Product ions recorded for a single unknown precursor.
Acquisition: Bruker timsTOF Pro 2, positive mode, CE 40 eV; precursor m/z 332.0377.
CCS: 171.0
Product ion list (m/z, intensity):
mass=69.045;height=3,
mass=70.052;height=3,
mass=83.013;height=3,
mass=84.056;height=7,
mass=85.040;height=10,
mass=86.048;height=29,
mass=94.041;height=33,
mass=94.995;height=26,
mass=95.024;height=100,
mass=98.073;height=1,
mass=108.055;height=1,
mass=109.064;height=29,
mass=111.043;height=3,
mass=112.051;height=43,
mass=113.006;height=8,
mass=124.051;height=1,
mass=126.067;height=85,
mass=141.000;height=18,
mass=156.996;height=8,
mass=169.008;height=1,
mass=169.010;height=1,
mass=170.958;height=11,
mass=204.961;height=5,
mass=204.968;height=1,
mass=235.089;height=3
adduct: [M+H]+
formula: C11H13N3O5S2
smiles: COc1nn(C)cc1NS(=O)(=O)c1cc(C)c(C(=O)O)s1
